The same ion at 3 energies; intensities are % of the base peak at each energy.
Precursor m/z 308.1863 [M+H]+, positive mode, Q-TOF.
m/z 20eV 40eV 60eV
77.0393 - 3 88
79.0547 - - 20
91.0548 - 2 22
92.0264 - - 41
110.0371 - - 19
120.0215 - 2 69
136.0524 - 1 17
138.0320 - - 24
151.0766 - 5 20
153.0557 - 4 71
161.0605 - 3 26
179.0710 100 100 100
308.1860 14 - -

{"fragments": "179.0710 C10H11O3+; 161.0605 C10H9O2+; 153.0557 C8H9O3+; 151.0766 C9H11O2+; 136.0524 C8H8O2+; 120.0215 C7H4O2+; 110.0371 C6H6O2+; 92.0264 C6H4O+", "formula": "C17H25NO4", "smiles": "COc1cc(CN2CCCCC(CO)C2)cc2c1OCCO2"}
